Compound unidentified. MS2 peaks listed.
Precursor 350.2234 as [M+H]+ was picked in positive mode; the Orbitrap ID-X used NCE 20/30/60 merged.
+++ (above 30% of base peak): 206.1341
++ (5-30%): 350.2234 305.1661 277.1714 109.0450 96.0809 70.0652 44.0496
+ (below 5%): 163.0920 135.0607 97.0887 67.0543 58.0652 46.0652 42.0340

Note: [M+H]+ assumed; M = 350.2234 - 1.0073 = 349.2161 Da.
Against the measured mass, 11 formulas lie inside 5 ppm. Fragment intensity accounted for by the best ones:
C14H29ClFN7 +1.2 ppm, 40%
C19H28FN3O2 -1.2 ppm, 100%
C20H32NO2P -2.7 ppm, 40%
C12H25F2N9O +3.2 ppm, 95%
C14H31N5O3S +3.9 ppm, 88%
Taking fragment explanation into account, C19H28FN3O2 ranks highest (-1.2 ppm; RDBE 7).
Formulas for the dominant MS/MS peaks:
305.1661 C17H22FN2O2+, loss of dimethylamine or ethylamine (C2H7N)
277.1714 C16H22FN2O+, loss of C3H7NO
206.1341 C13H17FN+, loss of C6H12N2O2
109.0450 C7H6F+, loss of C12H23N3O2; fluorobenzyl
96.0809 C6H10N+, loss of C13H19FN2O2
70.0652 C4H8N+, loss of C15H21FN2O2
44.0496 C2H6N+, loss of C17H23FN2O2
Fragment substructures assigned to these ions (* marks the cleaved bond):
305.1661 *C(=O)C(C)NC(=O)CN1CCC(Cc2cccc(F)c2)CC1
277.1714 *C(C)NC(=O)CN1CCC(Cc2cccc(F)c2)CC1
206.1341 *CN1CCC(Cc2cccc(F)c2)CC1
109.0450 *Cc1cccc(F)c1
It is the C19H28FN3O2 compound drawn as CC(NC(=O)CN1CCC(Cc2cccc(F)c2)CC1)C(=O)N(C)C.
